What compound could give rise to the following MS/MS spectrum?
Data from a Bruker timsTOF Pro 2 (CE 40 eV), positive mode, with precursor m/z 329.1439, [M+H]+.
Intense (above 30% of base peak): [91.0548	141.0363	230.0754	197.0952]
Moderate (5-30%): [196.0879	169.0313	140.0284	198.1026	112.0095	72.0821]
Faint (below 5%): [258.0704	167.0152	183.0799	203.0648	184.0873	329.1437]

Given [M+H]+, one obtains M = 329.1439 - 1.0073 = 328.1366 Da.
For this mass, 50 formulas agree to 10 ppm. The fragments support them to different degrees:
C14H21FN4O2S -0.9 ppm, 62%
C17H20N4OS +2.6 ppm, 95%
C14H18F2N4O3 +5.9 ppm, 71%
C12H20F4N4S +6.5 ppm, 64%
C10H17FN10S +7.3 ppm, 91%
Peak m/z 169.0313 is consistent with C6H7N3OS+, a subformula of C17H20N4OS but not of C10H17FN10S.
Preferred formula C17H20N4OS -- +2.6 ppm, RDBE 10, strongest fragment support.
Fragment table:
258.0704 C13H12N3OS+, loss of pyrrolidine (C4H9N)
230.0754 C12H12N3S+, loss of C5H9NO
203.0648 C11H11N2S+, loss of C6H10N2O
169.0313 C6H7N3OS+, loss of C11H14N
167.0152 C6H5N3OS+, loss of C11H16N
140.0284 C5H6N3S+, loss of C12H15NO
112.0095 C4H4N2S+, loss of C13H17N2O
91.0548 C7H7+, loss of C10H14N4OS; benzyl/tropylium
72.0821 C4H10N+, loss of C13H11N3OS
Annotated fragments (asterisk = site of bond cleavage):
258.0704 *C(=O)CNc1cncc(SCc2ccccc2)n1
230.0754 *CNc1cncc(SCc2ccccc2)n1
203.0648 *c1cncc(SCc2ccccc2)n1
169.0313 *Sc1cncc(NCC(*)=O)n1
Verdict: 2-{[6-(benzylsulfanyl)pyrazin-2-yl]amino}-1-(pyrrolidin-1-yl)ethan-1-one, formula C17H20N4OS, SMILES O=C(CNc1cncc(SCc2ccccc2)n1)N1CCCC1.
